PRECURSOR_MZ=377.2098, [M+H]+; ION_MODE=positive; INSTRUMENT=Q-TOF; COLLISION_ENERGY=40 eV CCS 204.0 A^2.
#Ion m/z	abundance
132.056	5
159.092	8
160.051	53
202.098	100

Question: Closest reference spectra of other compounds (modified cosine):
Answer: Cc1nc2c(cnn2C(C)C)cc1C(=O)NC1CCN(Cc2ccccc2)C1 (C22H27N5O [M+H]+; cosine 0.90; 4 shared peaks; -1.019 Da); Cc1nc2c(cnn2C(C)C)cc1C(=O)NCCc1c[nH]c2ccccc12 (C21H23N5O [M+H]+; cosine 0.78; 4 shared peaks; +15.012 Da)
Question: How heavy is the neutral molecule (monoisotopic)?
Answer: 376.2012
Question: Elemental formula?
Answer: C21H24N6O
Question: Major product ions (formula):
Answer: 202.098 C11H12N3O+; 160.051 C8H6N3O+; 159.092 C10H11N2+; 132.056 C7H6N3+
Question: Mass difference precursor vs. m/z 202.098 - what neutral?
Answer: C10H13N3
Question: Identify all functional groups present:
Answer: amide; benzene ring; pyridine; imidazole; pyrazole
Question: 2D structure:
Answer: Cc1nc2c(cnn2C(C)C)cc1C(=O)NCCCc1nc2ccccc2[nH]1
